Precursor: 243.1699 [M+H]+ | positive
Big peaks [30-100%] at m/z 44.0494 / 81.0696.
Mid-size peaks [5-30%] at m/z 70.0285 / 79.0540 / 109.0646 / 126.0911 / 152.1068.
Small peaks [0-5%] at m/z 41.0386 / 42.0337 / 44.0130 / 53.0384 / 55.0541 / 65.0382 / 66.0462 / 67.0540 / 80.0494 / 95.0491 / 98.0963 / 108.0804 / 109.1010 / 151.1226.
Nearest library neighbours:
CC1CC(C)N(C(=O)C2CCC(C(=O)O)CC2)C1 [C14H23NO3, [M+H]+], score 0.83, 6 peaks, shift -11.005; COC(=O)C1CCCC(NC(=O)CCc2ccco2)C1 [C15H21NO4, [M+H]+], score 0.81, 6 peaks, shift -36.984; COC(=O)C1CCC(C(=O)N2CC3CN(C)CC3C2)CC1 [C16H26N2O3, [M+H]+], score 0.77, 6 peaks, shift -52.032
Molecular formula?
C12H22N2O3
Main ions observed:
81.0696 C6H9+; 79.0540 C6H7+; 44.0494 C2H6N+
The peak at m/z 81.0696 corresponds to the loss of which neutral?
C6H14N2O3
Deduced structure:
C(C)OC(=O)C(C)NC(=O)C1CCCC1CN
MS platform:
Orbitrap ID-X
Collision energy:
NCE 60
